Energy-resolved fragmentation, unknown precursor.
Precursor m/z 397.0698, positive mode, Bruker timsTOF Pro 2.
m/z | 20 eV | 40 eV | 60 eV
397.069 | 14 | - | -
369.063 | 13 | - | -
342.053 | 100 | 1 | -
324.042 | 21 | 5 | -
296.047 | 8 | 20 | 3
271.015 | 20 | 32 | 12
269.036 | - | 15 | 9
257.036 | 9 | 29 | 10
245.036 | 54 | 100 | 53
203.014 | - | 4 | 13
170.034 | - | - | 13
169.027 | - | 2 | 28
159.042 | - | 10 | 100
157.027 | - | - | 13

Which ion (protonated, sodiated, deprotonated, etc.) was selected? [M+H]+. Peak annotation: 271.015 C11H6F3N2OS+; 245.036 C10H8F3N2S+. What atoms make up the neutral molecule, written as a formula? C15H11F3N6O2S. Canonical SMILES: Cc1sc(NC(=O)c2cn(CC(N)=O)nn2)nc1-c1c(F)cc(F)cc1F.
